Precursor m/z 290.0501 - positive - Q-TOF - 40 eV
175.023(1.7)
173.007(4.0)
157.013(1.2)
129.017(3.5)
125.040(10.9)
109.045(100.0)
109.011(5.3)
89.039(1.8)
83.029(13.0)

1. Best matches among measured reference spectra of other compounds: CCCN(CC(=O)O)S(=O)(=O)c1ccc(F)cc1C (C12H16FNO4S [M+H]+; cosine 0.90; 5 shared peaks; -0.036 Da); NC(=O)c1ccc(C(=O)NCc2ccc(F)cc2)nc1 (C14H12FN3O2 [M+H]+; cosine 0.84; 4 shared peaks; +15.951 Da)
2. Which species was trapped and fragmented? [M+H]+
3. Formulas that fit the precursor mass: C11H12FNO5S (+2.8 ppm), C14H12ClN3S (-4.2 ppm), C11H7N5O5 (-6.6 ppm); 46 CHNOPSFCl formulas within 10 ppm
4. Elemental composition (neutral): C11H12FNO5S
5. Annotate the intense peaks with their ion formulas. 173.007 C7H6FO2S+; 109.045 C7H6F+; 109.011 C6H5S+
6. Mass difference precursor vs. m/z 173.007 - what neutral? C4H7NO3
7. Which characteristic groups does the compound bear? carboxylic acid, alcohol, sulfonamide, benzene ring, aryl fluoride
8. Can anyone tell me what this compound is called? 1-(2-fluoro-6-methylbenzenesulfonyl)-3-hydroxyazetidine-3-carboxylic acid
9. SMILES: Cc1cccc(F)c1S(=O)(=O)N1CC(O)(C(=O)O)C1
